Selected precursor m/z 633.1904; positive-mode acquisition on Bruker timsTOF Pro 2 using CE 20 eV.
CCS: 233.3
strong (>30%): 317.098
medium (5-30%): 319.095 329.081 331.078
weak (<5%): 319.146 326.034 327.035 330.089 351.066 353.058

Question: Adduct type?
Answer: [2M+H]+
Question: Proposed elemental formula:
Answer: C13H20N2O3S2
Question: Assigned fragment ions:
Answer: 317.098 C13H21N2O3S2+
Question: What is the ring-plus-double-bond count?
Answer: 5
